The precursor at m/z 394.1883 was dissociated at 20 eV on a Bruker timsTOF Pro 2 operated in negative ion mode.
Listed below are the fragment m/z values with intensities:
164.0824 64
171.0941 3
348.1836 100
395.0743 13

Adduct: [M+HCOO]-. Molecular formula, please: C20H23N5O. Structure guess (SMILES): CCc1ccc2nccc(N3CC(C(N)=O)C(c4cnn(C)c4)C3)c2c1.
